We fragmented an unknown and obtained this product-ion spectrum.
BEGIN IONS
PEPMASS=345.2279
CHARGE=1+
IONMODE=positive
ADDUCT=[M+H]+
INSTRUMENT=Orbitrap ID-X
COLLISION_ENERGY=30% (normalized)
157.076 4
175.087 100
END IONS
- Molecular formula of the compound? C19H28N4O2
- Tentative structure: C1(NC(=O)C(C)C)CCCN(C(=O)c2cccnc2N2CCCC2)C1
